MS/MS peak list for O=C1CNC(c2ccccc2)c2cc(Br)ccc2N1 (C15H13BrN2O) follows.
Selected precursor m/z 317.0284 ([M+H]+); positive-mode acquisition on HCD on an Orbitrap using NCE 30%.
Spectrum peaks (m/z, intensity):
Small peaks: 193.0889, 300.0027, 317.0266. Mid-size peaks: 181.0888, 209.9552, 216.9512. Big peaks: 91.0540, 260.0071.
